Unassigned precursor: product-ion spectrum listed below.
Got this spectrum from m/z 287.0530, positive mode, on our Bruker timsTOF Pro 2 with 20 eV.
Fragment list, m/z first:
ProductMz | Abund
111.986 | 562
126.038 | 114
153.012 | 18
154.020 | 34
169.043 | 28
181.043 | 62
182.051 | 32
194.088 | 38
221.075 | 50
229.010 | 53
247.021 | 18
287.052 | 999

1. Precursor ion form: [M+H]+
2. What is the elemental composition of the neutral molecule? C11H14N2O3S2
3. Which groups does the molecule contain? amide; thiazole
4. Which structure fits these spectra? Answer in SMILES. C(=O)(c1cscn1)N(CC=C)C1CCS(=O)(=O)C1
